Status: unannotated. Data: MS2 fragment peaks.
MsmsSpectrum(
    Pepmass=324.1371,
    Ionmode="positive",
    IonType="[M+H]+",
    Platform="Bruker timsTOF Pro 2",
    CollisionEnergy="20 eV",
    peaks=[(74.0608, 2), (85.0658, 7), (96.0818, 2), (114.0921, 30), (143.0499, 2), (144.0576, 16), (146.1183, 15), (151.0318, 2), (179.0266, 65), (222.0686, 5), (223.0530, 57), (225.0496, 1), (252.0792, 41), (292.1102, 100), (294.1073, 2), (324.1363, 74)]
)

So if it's [M+H]+, the molecule itself is 324.1371 - 1.0073 = 323.1298 Da.
formula_candidates=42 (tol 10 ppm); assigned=C17H22ClNO3; error=+3.1 ppm; rdbe=7
Formulas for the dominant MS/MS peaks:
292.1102 C16H19ClNO2+, loss of methanol (CH4O)
252.0792 C13H15ClNO2+, loss of C4H8O
223.0530 C12H12ClO2+, loss of C5H11NO
179.0266 C10H8ClO+, loss of C7H15NO2
114.0921 C6H12NO+, loss of C11H11ClO2
Hit: rac-4-[(1R,2R)-2-(3-chlorophenyl)cyclopropanecarbonyl]-2-(methoxymethyl)-2-methylmorpholine, C17H22ClNO3, C1(C(=O)N2CCOC(C)(COC)C2)CC1c1cccc(Cl)c1
